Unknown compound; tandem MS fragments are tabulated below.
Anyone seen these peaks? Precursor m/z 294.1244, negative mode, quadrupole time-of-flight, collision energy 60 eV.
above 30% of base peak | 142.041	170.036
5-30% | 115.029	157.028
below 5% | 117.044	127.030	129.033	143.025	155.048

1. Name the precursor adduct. [M-H]-
2. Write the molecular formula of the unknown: C17H17N3O2
3. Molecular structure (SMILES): N#Cc1ccc2c(c1)N(C(=O)CC1CCC3CC13)CC(=O)N2
